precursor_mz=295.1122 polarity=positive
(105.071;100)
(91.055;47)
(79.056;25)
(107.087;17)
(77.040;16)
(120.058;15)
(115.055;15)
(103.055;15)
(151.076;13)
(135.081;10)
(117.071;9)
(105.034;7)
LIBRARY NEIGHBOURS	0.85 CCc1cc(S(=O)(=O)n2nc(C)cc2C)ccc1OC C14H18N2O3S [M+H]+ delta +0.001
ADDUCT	[M+H]+
NEUTRAL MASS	294.1038
FORMULA	C14H18N2O3S
SMILES	n1(S(=O)(=O)c2ccc(OC)c(C)c2C)nc(C)cc1C
NAME	1-(4-methoxy-2,3-dimethylbenzenesulfonyl)-3,5-dimethyl-1H-pyrazole
INSTRUMENT	Bruker timsTOF Pro 2
COLLISION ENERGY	40 eV
CCS	163.6
